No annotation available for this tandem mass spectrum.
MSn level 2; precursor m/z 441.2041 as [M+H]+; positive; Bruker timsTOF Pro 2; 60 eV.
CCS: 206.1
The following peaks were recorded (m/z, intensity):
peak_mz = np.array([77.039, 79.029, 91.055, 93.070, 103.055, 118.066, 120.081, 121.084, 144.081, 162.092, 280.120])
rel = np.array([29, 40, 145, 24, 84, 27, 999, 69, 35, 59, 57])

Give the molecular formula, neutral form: C25H24N6O2. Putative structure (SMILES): CC(=O)Nc1cccc(C(C)N(Cc2ccccc2)C(=O)c2ccc(-n3ccnc3)nn2)c1.
